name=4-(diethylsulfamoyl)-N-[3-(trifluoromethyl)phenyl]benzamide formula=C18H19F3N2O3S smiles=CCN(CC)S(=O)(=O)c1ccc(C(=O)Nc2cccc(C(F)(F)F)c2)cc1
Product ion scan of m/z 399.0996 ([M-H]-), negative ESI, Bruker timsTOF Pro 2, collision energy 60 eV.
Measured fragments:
[76.0321,0.219], [136.0436,0.022], [139.9943,0.148], [146.0042,0.021], [166.0104,0.046], [186.0176,0.423], [223.0431,0.039], [243.0522,0.034], [262.0493,0.130], [263.0567,1.000]
Ion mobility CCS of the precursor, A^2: 194.8
